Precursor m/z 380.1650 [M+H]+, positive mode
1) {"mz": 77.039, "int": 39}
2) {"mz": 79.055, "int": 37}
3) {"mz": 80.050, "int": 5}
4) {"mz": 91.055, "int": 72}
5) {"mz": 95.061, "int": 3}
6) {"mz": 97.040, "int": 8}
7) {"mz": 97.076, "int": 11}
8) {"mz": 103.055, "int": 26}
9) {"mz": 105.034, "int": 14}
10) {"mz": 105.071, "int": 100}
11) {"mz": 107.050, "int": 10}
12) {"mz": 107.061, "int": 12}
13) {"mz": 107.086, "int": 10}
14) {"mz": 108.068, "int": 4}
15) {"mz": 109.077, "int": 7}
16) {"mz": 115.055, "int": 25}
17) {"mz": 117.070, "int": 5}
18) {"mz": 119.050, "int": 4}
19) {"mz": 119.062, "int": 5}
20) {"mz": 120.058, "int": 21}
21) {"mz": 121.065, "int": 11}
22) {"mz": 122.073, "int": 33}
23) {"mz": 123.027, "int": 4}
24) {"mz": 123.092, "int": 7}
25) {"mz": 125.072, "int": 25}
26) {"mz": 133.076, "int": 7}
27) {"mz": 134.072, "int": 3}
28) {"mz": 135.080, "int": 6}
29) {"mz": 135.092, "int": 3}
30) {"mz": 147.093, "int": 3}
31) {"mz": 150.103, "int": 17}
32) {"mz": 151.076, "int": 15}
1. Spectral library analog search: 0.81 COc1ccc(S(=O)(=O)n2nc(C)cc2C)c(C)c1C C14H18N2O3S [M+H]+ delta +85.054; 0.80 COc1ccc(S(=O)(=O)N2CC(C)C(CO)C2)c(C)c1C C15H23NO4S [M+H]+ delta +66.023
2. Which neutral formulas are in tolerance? C18H25N3O4S (+3.0 ppm), C17H27ClFNO5 (+4.1 ppm), C13H26ClN7O2S (+5.3 ppm), C15H23F2N3O6 (+5.9 ppm); 83 CHNOPSFCl formulas within 10 ppm
3. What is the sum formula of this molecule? C18H25N3O4S
4. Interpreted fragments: 122.073 C6H8N3+, 105.071 C8H9+, 103.055 C8H7+, 91.055 C7H7+, 77.039 C6H5+
5. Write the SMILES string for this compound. n1cc(C2OCCC2NS(=O)(=O)c2ccc(OC)c(C)c2C)cn1CC
6. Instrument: Bruker timsTOF Pro 2
7. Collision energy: 60 eV
8. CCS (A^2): 192.4
